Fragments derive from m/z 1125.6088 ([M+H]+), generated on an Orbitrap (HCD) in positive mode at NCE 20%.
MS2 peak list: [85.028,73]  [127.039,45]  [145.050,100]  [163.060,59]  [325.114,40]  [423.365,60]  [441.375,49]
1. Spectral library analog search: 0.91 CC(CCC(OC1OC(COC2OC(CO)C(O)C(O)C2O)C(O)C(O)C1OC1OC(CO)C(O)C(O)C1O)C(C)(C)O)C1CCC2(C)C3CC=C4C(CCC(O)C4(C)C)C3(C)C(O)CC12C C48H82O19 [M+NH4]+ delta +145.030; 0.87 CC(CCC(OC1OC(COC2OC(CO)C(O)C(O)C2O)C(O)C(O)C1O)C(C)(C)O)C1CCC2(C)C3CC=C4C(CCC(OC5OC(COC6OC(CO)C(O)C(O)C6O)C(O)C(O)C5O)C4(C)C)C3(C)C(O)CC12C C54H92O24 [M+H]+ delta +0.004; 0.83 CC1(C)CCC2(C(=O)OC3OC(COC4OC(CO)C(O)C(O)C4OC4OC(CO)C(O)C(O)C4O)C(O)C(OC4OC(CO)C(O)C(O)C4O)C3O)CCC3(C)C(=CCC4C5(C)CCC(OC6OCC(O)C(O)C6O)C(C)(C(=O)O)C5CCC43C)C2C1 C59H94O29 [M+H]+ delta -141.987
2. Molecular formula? C54H92O24
3. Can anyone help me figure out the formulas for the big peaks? 325.114 C12H21O10+; 163.060 C6H11O5+; 145.050 C6H9O4+; 127.039 C6H7O3+; 85.028 C4H5O2+
4. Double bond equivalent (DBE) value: 9
5. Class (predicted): Steroidal glycosides
6. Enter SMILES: C1(O)CC2(C)C(C(C)CCC(OC3OC(CO)C(O)C(O)C3OC3OC(CO)C(O)C(O)C3O)C(C)(C)O)CCC2(C)C2CC=C3C(CCC(OC4OC(COC5OC(CO)C(O)C(O)C5O)C(O)C(O)C4O)C3(C)C)C12C
7. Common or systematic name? Mogroside IV
8. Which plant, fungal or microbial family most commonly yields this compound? Cucurbitaceae
